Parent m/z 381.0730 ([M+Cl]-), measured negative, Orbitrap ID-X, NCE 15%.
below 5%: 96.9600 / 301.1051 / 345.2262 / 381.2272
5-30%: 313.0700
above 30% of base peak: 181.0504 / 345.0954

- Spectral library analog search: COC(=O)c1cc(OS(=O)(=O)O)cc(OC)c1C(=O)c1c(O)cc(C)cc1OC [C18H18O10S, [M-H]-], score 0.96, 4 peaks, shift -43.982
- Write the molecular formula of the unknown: C18H18O7
- Main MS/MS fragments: 345.0954 C18H17O7-, 313.0700 C17H13O6-, 181.0504 C9H9O4-
- Please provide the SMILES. COC(=O)c1cc(O)cc(OC)c1C(=O)c1c(O)cc(C)cc1OC
- Exam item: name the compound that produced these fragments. Monomethylsulochrin
